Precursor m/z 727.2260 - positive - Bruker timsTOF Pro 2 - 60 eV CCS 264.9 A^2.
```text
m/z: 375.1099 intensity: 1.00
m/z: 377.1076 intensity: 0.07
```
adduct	[2M+Na]+
formula	C17H21ClN2O4
